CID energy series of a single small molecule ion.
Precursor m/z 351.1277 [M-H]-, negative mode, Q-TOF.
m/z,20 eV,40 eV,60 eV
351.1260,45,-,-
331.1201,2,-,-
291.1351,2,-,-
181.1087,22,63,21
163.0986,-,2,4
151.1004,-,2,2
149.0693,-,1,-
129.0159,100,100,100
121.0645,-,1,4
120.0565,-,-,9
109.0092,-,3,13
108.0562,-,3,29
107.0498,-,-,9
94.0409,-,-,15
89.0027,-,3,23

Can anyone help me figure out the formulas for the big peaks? 181.1087 C8H13N4O-; 129.0159 C6H3F2O-; 109.0092 C6H2FO-; 108.0562 C5H6N3-; 94.0409 C4H4N3-; 89.0027 C6HO-. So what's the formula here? C16H18F2N4O3. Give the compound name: 2-(2,4-difluorophenoxy)-N-methyl-N-{[(2S,3S)-3-(1H-1,2,4-triazol-5-yl)oxolan-2-yl]methyl}acetamide. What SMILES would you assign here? CN(CC1OCCC1c1ncn[nH]1)C(=O)COc1ccc(F)cc1F.
